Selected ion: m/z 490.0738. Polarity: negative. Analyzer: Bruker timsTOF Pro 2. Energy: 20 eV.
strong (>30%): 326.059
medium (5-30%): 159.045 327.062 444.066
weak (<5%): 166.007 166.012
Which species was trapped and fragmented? [M+HCOO]-
Candidate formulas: C22H20ClNO5S (+1.2 ppm), C16H18ClF5N3O2P (+2.4 ppm), C15H15Cl2F2N9O (+2.5 ppm), C14H17FN7O5PS (+5.0 ppm), C20H11F4N5O3 (-9.4 ppm); 314 CHNOPSFCl formulas within 10 ppm
Write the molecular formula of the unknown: C22H20ClNO5S
MS2 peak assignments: 444.066 C22H19ClNO5S-, 326.059 C18H13ClNO3-, 159.045 C10H7O2-
Which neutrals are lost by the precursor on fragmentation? CH2O2 (formic acid from the adduct) to 444.066
2D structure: Cc1ccc2c(=O)cc(C(=O)N(Cc3ccccc3Cl)C3CCS(=O)(=O)C3)oc2c1
Molecule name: N-[(2-chlorophenyl)methyl]-N-(1,1-dioxo-1lambda6-thiolan-3-yl)-7-methyl-4-oxo-4H-chromene-2-carboxamide
